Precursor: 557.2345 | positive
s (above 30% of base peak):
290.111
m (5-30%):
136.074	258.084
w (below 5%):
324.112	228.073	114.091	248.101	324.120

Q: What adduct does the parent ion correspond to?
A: [2M+Na]+
Q: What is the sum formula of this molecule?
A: C12H17N3O4
Q: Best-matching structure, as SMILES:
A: c1(C(=O)N2CCCC2(COC)C(=O)O)cnn(C)c1
Q: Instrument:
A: Bruker timsTOF Pro 2
Q: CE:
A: 20/40/60 eV combined
Q: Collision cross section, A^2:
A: 226.1
